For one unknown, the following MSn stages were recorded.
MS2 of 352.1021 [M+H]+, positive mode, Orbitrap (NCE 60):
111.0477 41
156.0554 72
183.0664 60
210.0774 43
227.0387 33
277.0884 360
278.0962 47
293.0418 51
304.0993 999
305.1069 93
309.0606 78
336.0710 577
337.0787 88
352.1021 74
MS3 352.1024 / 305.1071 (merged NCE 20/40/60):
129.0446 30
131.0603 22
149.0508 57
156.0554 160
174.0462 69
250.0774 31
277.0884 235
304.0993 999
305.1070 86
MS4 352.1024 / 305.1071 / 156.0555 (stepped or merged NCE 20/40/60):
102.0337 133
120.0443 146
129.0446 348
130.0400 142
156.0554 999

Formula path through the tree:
C18H15FN5S+, minus CH3S gives C17H12FN5+
Formula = C18H14FN5S
Smiles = c1(Nc2ccc(F)cc2)ncnc2c1c(SC)nn2-c1ccccc1
